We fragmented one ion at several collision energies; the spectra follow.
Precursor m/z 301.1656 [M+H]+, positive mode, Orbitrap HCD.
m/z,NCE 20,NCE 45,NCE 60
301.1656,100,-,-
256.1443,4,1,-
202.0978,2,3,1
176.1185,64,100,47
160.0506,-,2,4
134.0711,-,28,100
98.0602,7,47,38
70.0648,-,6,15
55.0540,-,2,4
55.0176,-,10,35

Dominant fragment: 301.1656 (C16H21N4O2+) at low energy, 134.0711 (C7H8N3+) at high energy.
formula: C16H20N4O2
smiles: CCCn1c(NC(=O)C2CCCC(=O)N2)nc2ccccc21
